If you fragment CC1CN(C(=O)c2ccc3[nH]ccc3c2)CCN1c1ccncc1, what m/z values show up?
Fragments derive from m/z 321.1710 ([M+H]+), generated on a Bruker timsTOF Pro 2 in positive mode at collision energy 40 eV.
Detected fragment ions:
Peak m/z: 144.0450 227.1184 116.0502 321.1717 178.1345 121.0768 84.0817
relative abundance: 1.00 0.63 0.15 0.12 0.12 0.06 0.02
CCS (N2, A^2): 181.7
